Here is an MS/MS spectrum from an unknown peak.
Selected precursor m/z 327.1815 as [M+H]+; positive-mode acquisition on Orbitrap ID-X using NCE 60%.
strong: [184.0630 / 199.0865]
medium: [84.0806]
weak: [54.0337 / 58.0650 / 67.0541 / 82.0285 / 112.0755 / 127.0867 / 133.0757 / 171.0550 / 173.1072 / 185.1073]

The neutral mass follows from [M+H]+ as 327.1815 - 1.0073 = 326.1742 Da.
Tolerance 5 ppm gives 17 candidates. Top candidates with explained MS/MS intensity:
C18H22N4O2 -0.2 ppm, 100%
C9H24FN8O2P -0.5 ppm, 79%
C10H26N6O4S +1.8 ppm, 95%
C13H23ClN8 +2.5 ppm, 93%
C11H19FN10O +4.6 ppm, 99%
C18H22N4O2 is favoured by the fragmentation data (-0.2 ppm; RDBE 10).
Formulas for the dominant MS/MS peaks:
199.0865 C12H11N2O+, loss of C6H12N2O
184.0630 C11H8N2O+, loss of C7H15N2O
112.0755 C6H10NO+, loss of C12H13N3O
84.0806 C5H10N+, loss of C13H13N3O2; tetrahydropyridinium (piperidine type)
82.0285 C4H4NO+, loss of C14H19N3O
Assign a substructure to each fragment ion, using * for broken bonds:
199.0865 *C(=O)Nc1cc(CC)nc2ccccc12
184.0630 *Cc1cc(NC(*)=O)c2ccccc2n1
84.0806 *C1CCCN(*)C1
Identification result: N1-(2-ethylquinolin-4-yl)piperidine-1,3-dicarboxamide (C18H22N4O2) with SMILES CCc1cc(NC(=O)N2CCCC(C(N)=O)C2)c2ccccc2n1.
The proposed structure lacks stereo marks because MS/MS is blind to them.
